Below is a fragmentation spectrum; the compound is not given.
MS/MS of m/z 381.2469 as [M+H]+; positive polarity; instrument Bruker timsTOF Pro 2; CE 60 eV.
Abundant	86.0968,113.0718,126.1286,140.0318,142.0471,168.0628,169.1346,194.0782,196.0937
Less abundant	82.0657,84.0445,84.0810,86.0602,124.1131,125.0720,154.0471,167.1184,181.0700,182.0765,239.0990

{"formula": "C20H30F2N4O", "smiles": "CC(CNC(=O)NCC1CCN(c2ccc(F)c(F)c2)C1)N1CCCCC1", "name": "3-{[1-(3,4-difluorophenyl)pyrrolidin-3-yl]methyl}-1-[2-(piperidin-1-yl)propyl]urea"}
